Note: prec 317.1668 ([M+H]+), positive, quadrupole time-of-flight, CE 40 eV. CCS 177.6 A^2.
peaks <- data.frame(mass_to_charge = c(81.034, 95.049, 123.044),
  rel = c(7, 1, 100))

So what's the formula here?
C18H21FN2O2
Annotate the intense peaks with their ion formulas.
123.044 C7H7O2+; 81.034 C5H5O+
Proposed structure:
Cc1cc(C(=O)N2CCC(Nc3ccccc3F)CC2)c(C)o1
